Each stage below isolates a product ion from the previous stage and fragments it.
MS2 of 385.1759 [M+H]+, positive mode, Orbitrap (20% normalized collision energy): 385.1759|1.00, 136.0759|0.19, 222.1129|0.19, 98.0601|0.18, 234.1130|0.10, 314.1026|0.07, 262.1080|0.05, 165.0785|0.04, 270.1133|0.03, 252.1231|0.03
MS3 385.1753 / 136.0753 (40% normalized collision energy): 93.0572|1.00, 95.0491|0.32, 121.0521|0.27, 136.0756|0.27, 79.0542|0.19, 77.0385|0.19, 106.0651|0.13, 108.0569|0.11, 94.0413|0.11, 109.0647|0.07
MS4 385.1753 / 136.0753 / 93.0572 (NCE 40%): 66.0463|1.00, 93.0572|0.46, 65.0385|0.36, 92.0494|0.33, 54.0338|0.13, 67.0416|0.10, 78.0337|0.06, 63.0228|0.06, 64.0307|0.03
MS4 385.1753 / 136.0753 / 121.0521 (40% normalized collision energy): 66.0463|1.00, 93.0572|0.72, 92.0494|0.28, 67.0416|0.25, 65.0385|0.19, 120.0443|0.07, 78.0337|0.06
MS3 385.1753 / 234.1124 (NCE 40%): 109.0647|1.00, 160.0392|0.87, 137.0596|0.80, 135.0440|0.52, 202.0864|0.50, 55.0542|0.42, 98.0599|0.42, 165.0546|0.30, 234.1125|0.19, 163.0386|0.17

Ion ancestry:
C21H25N2O5+, minus C13H15NO4 gives C8H10NO+, minus C2H3O gives C6H7N+
C21H25N2O5+, minus C13H15NO4 gives C8H10NO+, minus CH3 gives C7H7NO+
C21H25N2O5+, minus C8H9NO2 gives C13H16NO3+
{"formula": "C21H24N2O5", "smiles": "COc1ccc(NC(=O)COc2ccc(C(=O)N3CCCC3)cc2OC)cc1"}
